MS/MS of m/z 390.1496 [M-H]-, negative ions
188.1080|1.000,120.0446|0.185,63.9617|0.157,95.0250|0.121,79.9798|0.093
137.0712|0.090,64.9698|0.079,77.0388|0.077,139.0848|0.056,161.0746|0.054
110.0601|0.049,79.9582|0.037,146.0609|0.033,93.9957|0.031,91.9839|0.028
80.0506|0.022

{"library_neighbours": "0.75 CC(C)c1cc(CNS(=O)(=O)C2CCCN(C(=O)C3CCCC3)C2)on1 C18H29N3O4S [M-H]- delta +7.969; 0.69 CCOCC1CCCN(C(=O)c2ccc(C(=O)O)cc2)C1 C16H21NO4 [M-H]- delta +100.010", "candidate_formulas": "C19H25N3O4S (+0.8 ppm), C18H27ClFNO5 (+1.8 ppm), C21H26ClNO4 (+4.7 ppm); 106 CHNOPSFCl formulas within 10 ppm", "formula": "C19H25N3O4S", "smiles": "CC(C)c1cc(CNS(=O)(=O)C2CCCN(C(=O)c3ccccc3)C2)on1", "instrument": "Bruker timsTOF Pro 2", "collision_energy": "60 eV", "ccs": "208.0"}
